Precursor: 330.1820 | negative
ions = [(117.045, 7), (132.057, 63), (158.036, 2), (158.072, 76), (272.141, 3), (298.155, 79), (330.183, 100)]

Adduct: [M-H]-
Candidate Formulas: C16H27F2N3S (-0.3 ppm), C18H25N3O3 (-1.0 ppm), C15H26FN3O4 (-4.4 ppm), C16H22FN7 (-8.4 ppm); 24 CHNOPSFCl formulas within 10 ppm
Formula: C18H25N3O3
Groups: amide, methoxy, benzene ring, imidazole
Name: 2-ethyl-N-[1-(2-methoxyethyl)-1H-1,3-benzodiazol-2-yl]oxane-3-carboxamide
Smiles: CCC1OCCCC1C(=O)Nc1nc2ccccc2n1CCOC
Instrument: Bruker timsTOF Pro 2
Collision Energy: stepped 20/40/60 eV
Ccs: 183.0
